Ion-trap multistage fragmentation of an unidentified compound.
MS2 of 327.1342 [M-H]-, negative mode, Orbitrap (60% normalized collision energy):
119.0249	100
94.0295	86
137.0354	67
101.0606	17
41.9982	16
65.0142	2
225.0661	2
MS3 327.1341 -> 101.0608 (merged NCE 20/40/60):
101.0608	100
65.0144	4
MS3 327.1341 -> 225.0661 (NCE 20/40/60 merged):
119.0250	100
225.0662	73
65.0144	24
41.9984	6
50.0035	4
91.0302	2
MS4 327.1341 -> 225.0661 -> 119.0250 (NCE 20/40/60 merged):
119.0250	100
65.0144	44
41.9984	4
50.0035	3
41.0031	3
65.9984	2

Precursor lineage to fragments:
C18H19N2O4- -(C5H10O2)-> C13H9N2O2- -(C7H6O)-> C6H3N2O-
Formula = C18H20N2O4
Class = Pyridines and derivatives / Pyridinecarboxylic acids and derivatives
Smiles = CC(C)CC(=O)n1cc(C(N)=O)c(=O)cc1C(O)c1ccccc1
